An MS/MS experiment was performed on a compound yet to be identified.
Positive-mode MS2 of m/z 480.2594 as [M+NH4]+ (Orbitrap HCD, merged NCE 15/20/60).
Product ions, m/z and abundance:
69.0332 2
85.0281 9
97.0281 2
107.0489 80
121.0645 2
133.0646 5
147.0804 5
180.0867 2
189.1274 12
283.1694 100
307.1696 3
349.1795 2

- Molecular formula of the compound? C25H34O8
- Functional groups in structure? phenol; alcohol; glycoside; benzene ring
- Translate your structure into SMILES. OCC1OC(OC(CCCCc2ccc(O)cc2)CCc2ccc(O)cc2)C(O)C(O)C1O
- Name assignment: (2r,3r,4s,5s,6r)-2-[1,7-bis(4-hydroxyphenyl)heptan-3-yloxy]-6-(hydroxymethyl)oxane-3,4,5-triol
